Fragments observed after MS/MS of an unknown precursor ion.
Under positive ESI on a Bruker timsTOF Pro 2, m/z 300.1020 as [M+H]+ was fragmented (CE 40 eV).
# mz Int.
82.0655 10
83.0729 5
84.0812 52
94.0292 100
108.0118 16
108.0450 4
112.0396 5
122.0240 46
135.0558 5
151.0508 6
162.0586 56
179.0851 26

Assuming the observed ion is [M+H]+, M is 300.1020 - 1.0073 = 299.0947 Da.
Mass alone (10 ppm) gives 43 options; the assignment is C12H17N3O4S, error +2.5 ppm, RDBE 6.
Fragment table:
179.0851 C6H15N2O2S+, loss of C6H3NO2
162.0586 C6H12NO2S+, loss of C6H6N2O2
122.0240 C6H4NO2+, loss of C6H14N2O2S
94.0292 C5H4NO+, loss of C7H14N2O3S
84.0812 C5H10N+, loss of C7H8N2O4S
Fragment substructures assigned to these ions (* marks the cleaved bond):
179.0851 *NCC1CCN(S(C)(=O)=O)C1
162.0586 *CC1CCN(S(C)(=O)=O)C1
122.0240 *C(=O)c1ncccc1O
94.0292 *c1ncccc1O
Confirmed: CS(=O)(=O)N1CCC(CNC(=O)c2ncccc2O)C1 (C12H17N3O4S).
